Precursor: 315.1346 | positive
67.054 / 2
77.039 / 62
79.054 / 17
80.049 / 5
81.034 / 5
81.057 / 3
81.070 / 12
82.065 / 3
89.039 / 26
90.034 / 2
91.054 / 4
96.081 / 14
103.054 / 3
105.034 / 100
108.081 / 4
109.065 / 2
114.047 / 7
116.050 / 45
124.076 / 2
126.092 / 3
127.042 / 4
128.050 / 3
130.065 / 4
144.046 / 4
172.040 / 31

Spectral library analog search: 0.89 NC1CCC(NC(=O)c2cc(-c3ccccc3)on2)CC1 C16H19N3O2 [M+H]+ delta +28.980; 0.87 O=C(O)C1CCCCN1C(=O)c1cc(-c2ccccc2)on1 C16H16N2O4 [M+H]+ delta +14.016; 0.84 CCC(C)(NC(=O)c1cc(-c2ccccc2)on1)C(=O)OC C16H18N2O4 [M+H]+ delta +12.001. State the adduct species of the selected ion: [M+H]+. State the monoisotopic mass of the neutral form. 314.1267. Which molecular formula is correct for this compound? C17H18N2O4. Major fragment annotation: 172.040 C10H6NO2+; 116.050 C8H6N+; 105.034 C7H5O+; 96.081 C6H10N+; 81.070 C6H9+; 80.049 C5H6N+; 79.054 C6H7+; 77.039 C6H5+. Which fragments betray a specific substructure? 77.039 = phenyl. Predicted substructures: carboxylic acid; amide; benzene ring; piperidine. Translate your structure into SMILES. O=C(O)CC1CCCN(C(=O)c2cc(-c3ccccc3)on2)C1. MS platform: Bruker timsTOF Pro 2. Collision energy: 60 eV. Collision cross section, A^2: 172.0.
